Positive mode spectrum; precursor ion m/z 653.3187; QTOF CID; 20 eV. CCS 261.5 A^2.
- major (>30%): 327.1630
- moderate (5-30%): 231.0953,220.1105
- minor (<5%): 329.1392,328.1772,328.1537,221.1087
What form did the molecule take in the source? [2M+H]+
State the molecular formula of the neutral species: C15H20F2N4O2
State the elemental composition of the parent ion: C30H41F4N8O4+
Which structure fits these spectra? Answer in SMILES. Cc1c(C2C(C(=O)N3CCC(F)(F)C3)CC(=O)N2C)cnn1C
